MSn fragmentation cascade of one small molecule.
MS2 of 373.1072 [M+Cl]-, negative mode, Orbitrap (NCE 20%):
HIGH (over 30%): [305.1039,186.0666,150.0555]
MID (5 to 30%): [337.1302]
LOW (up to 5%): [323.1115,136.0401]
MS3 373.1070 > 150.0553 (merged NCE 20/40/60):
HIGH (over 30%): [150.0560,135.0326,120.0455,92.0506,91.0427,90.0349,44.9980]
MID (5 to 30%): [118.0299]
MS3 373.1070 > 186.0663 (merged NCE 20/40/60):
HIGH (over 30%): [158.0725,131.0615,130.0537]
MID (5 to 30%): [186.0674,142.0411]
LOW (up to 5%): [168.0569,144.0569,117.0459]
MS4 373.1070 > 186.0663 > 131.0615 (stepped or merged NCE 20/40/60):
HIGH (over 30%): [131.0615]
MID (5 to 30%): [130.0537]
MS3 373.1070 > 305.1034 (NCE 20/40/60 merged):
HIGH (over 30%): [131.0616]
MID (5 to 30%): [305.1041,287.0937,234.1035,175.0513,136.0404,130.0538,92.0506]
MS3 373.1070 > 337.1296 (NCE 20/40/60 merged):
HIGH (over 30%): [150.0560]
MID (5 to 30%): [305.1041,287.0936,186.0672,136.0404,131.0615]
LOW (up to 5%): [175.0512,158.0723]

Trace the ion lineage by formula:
C18H18ClN4O3- -(C10H10ClN3O)-> C8H8NO2-
C18H18ClN4O3- -(C8H10ClNO2)-> C10H8N3O- -(C2HNO)-> C8H7N2-
C18H18ClN4O3- -(CH5ClO)-> C17H13N4O2-
C18H18ClN4O3- -(ClH)-> C18H17N4O3-
FORMULA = C18H18N4O3
SMILES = COC(=O)c1ccccc1NC(=O)CNCn1cnc2ccccc21
